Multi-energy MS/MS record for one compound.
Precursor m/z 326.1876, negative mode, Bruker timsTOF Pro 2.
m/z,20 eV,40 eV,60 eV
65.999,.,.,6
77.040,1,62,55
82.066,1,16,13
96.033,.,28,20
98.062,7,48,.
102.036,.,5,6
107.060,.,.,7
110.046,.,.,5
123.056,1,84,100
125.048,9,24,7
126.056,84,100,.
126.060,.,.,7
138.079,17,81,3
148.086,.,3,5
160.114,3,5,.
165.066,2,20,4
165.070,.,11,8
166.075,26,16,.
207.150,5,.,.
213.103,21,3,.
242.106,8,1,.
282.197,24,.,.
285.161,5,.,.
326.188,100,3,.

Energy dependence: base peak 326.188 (C19H24N3O2-) at low CE -> 123.056 (C6H7N2O-) at high CE.
1. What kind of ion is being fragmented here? [M-H]-
2. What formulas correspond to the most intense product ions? 282.197 C18H24N3-, 166.075 C8H10N2O2-, 165.066 C8H9N2O2-, 138.079 C7H10N2O-, 123.056 C6H7N2O-, 98.062 C5H8NO-, 96.033 C4H4N2O-, 82.066 C5H8N-
3. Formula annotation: C19H25N3O2
4. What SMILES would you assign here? Cc1noc(C(C)C)c1NC(=O)N1CCCCC1c1ccccc1
